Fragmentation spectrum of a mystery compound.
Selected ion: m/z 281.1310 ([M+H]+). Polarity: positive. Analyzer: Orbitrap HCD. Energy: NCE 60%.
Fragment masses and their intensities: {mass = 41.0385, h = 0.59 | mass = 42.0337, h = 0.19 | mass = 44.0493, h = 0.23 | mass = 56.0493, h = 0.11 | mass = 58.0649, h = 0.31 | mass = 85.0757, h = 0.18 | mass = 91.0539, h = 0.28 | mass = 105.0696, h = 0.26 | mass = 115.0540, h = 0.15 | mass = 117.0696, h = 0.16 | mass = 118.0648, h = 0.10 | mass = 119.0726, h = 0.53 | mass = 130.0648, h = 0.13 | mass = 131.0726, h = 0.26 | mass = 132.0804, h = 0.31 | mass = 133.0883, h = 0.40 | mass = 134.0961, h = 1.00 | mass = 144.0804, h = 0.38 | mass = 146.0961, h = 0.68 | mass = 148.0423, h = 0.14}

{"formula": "C14H20N2O2S", "groups": "tertiary amine, sulfonamide, benzene ring, piperazine", "smiles": "CN1CCN(S(=O)(=O)C2CC2)C(c2ccccc2)C1"}
